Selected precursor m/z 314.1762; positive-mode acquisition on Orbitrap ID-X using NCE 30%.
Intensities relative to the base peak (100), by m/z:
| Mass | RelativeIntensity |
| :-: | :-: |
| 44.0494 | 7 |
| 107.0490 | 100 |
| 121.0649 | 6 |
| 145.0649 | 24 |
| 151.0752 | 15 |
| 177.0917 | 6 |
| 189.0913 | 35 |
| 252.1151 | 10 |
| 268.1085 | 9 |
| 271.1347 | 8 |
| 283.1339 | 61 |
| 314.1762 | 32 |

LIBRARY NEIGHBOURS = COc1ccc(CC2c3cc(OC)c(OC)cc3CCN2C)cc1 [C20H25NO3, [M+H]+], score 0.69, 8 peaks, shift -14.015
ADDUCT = [M+H]+
CANDIDATE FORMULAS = C14H26F3NOS (+0.6 ppm), C11H25ClFN5O2 (+2.7 ppm), C19H23NO3 (+3.6 ppm); 15 CHNOPSFCl formulas within 5 ppm
FORMULA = C19H23NO3
FRAGMENTS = 283.1339 C18H19O3+; 268.1085 C17H16O3+; 252.1151 C17H16O2+; 189.0913 C12H13O2+; 151.0752 C9H11O2+; 145.0649 C10H9O+; 107.0490 C7H7O+; 44.0494 C2H6N+
NEUTRAL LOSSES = CH5N (methylamine) to 283.1339
CLASS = Organoheterocyclic compounds > Isoquinolines and derivatives > Benzylisoquinolines
NAME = Armepavine
SMILES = COc1cc2c(cc1OC)C(Cc1ccc(O)cc1)N(C)CC2
REPORTED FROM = Nelumbo nucifera, Berberis integerrima, Berberis turcomanica, Nelumbo lutea and others
